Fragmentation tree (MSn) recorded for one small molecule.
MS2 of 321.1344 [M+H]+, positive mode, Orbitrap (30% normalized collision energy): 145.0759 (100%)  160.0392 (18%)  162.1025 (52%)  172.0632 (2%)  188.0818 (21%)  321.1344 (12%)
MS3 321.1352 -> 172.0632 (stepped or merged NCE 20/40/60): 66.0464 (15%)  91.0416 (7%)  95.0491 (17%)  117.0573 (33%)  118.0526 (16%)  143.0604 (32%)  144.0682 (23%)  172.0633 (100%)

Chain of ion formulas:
C18H17N4O2+ -(C8H9N2O)-> C10H8N2O+
What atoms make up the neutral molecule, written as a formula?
C18H16N4O2
Connectivity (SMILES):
Cn1c(CNC(=O)Cc2noc3ccccc23)nc2ccccc21
